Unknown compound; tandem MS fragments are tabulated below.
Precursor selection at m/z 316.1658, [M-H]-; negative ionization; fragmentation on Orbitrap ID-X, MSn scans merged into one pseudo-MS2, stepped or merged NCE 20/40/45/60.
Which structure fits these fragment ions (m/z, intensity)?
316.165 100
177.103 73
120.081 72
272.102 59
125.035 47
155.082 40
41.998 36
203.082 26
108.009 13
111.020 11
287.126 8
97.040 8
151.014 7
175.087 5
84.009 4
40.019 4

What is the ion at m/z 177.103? C10H13N2O-. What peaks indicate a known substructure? 41.998 = cyanate. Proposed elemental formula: C17H23N3O3. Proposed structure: CCC1(CC)NC(=O)N(CC(=O)Nc2cc(C)cc(C)c2)C1=O.
